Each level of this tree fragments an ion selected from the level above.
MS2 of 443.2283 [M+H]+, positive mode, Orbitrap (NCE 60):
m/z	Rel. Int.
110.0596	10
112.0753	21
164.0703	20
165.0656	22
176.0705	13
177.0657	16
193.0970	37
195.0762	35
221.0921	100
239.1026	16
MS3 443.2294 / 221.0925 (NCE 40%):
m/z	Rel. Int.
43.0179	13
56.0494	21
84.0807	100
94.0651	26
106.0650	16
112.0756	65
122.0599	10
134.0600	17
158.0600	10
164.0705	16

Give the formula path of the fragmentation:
C23H31N4O5+, minus C12H18N2O2 gives C11H13N2O3+
Which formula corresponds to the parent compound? C23H30N4O5. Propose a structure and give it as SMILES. COc1ccc(NC(=O)N2CCC(c3nc(C(=O)N4CCOCC4)c(C)o3)CC2)c(C)c1. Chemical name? N-(4-METHOXY-2-METHYLPHENYL)-4-[5-METHYL-4-(MORPHOLINE-4-CARBONYL)-1,3-OXAZOL-2-YL]PIPERIDINE-1-CARBOXAMIDE.
